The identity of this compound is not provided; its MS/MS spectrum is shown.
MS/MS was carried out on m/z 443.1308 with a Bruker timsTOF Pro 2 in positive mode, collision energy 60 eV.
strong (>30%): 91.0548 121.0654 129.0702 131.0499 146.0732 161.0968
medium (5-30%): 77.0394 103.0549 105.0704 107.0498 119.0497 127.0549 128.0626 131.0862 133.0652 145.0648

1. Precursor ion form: [M+H]+
2. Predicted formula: C22H23ClN4O2S
3. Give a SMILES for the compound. COc1ccc(C(NC(=O)CSc2nnc(-c3ccc(Cl)cc3)n2C)C2CC2)cc1
